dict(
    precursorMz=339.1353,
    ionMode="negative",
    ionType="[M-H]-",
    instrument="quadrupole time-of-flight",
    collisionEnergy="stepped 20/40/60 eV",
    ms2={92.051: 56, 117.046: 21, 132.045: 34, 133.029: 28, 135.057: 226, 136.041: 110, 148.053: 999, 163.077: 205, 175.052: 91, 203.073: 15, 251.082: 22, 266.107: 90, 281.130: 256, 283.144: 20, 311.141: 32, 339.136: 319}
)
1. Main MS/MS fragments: 281.130 C17H17N2O2-, 266.107 C16H14N2O2-, 175.052 C9H7N2O2-, 163.077 C10H11O2-, 148.053 C9H8O2-, 135.057 C7H7N2O-, 132.045 C8H6NO-, 92.051 C6H6N-
2. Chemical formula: C19H20N2O4
3. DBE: 11
4. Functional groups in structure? amide, methoxy, benzene ring
5. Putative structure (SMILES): C=CCc1cc(OC)ccc1OCC(=O)Nc1ccc(C(N)=O)cc1
